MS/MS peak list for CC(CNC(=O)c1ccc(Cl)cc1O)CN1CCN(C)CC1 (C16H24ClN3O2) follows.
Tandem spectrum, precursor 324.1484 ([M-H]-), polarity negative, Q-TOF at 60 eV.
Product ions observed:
{89.0274, 13}[C6H3N-]  {91.0195, 79}[C6H3O-]  {125.9883, 8}  {126.9957, 100}[C6H4ClO-]  {147.0318, 10}  {170.0018, 7}[C7H5ClNO2-]  {175.0622, 9}  {183.0089, 6}[C8H6ClNO2-]  {197.0289, 10}  {210.0303, 14}  {210.0334, 40}[C10H9ClNO2-]  {211.0419, 14}
